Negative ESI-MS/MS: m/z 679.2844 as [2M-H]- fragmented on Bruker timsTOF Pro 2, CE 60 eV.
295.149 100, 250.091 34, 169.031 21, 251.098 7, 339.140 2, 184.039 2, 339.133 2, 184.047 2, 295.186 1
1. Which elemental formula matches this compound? C16H24N2O4S
2. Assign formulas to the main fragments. 295.149 C15H23N2O2S-, 250.091 C13H16NO2S-
3. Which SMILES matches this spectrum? CCc1ccc(S(=O)(=O)N2CC(C(=O)O)CC(N(C)C)C2)cc1
4. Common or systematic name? 5-(dimethylamino)-1-(4-ethylbenzenesulfonyl)piperidine-3-carboxylic acid
